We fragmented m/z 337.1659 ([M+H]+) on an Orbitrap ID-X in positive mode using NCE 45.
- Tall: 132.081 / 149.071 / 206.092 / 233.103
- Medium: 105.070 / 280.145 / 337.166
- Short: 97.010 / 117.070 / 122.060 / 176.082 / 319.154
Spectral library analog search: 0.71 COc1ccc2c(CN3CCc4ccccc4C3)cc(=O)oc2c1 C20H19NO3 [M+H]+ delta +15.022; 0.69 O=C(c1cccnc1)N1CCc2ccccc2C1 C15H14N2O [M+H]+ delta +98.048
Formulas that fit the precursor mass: C19H20N4O2 (0.0 ppm), C14H23F3N4S (-2.8 ppm), C14H20F4N4O (+3.9 ppm); 23 CHNOPSFCl formulas within 5 ppm
Best-fit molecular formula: C19H20N4O2
Which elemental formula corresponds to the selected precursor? C19H21N4O2+
SMILES: Cc1cnc2c(c1N1CCc3ccccc3C1)c(=O)n(C)c(=O)n2C
